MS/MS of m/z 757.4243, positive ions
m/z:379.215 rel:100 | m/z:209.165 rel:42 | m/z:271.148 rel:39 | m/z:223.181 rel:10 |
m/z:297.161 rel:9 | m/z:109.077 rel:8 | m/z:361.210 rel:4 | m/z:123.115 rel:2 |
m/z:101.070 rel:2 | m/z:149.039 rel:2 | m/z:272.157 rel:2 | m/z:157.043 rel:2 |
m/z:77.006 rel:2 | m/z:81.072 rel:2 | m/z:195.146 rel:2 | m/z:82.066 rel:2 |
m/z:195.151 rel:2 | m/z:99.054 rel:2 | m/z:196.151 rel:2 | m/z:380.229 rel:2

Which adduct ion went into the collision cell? [2M+H]+
Neutral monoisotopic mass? 378.2089
Determine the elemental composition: C19H30N4O2S
What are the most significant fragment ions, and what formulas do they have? 379.215 C19H31N4O2S+, 223.181 C13H23N2O+, 209.165 C12H21N2O+, 109.077 C6H9N2+
Note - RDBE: 7
Best-matching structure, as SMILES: CC(NC(=O)CN1CCS(=O)CC1c1cnn(C)c1)C1CC2CCC1C2
MS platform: Bruker timsTOF Pro 2
CE: stepped 20/40/60 eV
CCS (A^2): 272.7
